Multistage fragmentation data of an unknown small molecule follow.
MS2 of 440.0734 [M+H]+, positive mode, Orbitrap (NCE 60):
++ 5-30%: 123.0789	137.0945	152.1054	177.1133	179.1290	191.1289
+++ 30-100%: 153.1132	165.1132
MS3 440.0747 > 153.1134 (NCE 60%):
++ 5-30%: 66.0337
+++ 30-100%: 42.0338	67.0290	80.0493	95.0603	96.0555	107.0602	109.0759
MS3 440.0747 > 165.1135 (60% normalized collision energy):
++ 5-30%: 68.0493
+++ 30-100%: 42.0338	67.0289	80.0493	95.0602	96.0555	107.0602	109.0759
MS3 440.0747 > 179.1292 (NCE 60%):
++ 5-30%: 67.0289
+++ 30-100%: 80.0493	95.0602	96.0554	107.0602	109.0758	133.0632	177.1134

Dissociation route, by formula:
C17H23BrN5O2S+ -(C10H10BrNO2S)-> C7H13N4+
C17H23BrN5O2S+ -(C9H10BrNO2S)-> C8H13N4+
C17H23BrN5O2S+ -(C8H8BrNO2S)-> C9H15N4+
Question: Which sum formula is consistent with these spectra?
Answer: C17H22BrN5O2S
Question: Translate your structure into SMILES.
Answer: Cc1cc(N(C)C)nc(N2CCN(S(=O)(=O)c3ccc(Br)cc3)CC2)n1
